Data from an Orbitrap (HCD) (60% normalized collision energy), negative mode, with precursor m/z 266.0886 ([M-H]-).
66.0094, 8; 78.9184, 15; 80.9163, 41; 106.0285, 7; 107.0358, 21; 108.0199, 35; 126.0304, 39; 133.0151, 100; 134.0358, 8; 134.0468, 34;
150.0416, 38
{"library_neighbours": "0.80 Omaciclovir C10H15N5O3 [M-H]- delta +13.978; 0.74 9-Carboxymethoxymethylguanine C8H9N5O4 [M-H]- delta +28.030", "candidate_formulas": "C12H20Cl2FN (+0.7 ppm), C5H13F4N5O3 (+1.6 ppm), C10H13N5O4 (-3.3 ppm); 9 CHNOPSFCl formulas within 5 ppm", "formula": "C10H13N5O4", "fragments": "150.0416 C5H4N5O-; 134.0468 C5H4N5-; 133.0151 C5HN4O-; 107.0358 C4H3N4-; 106.0285 C4H2N4-", "rdbe": "7"}
